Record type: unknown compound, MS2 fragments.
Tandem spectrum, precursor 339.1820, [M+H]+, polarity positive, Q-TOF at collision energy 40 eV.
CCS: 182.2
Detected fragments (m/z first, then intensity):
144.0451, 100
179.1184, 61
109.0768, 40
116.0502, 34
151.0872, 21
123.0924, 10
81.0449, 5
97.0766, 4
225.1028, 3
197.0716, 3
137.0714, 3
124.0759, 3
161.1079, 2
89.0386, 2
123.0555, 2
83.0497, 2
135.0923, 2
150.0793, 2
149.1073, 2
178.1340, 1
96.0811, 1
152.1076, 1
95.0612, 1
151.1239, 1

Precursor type [M+H]+; M(neutral) = 339.1820 - 1.0073 = 338.1747 Da.
39 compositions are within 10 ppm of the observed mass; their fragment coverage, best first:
C19H22N4O2 +1.3 ppm, 100%
C10H24FN8O2P +1.0 ppm, 99%
C12H19FN10O +5.9 ppm, 99%
C16H23FN4O3 -2.1 ppm, 98%
C16H26N4O2S -8.6 ppm, 98%
Candidate C19H22N4O2 preferred (+1.3 ppm, RDBE 11); candidates such as C12H19FN10O achieve the same coverage only with more heteroatom kinds.
Fragment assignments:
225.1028 C14H13N2O+, loss of C5H10N2O
179.1184 C10H15N2O+, loss of C9H8N2O
151.0872 C8H11N2O+, loss of C11H12N2O
144.0451 C9H6NO+, loss of C10H17N3O
123.0924 C7H11N2+, loss of C12H12N2O2
116.0502 C8H6N+, loss of C11H17N3O2
109.0768 C6H9N2+, loss of C13H14N2O2
97.0766 C5H9N2+, loss of C14H14N2O2
81.0449 C4H5N2+, loss of C15H18N2O2
Candidate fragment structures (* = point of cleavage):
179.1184 *C1CCCOC1c1cnn(CC)c1
144.0451 *C(=O)c1cccc2cc[nH]c12
116.0502 *c1cccc2cc[nH]c12
109.0768 *C(*)c1cnn(CC)c1
This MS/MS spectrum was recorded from n1cc(C2OCCCC2NC(=O)c2cccc3cc[nH]c23)cn1CC, which has the formula C19H22N4O2.
